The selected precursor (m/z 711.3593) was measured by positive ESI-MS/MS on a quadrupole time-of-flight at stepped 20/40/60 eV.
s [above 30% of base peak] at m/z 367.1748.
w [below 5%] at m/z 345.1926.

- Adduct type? [2M+Na]+
- Which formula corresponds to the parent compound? C18H24N4O3
- Main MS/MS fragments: 367.1748 C18H24N4NaO3+
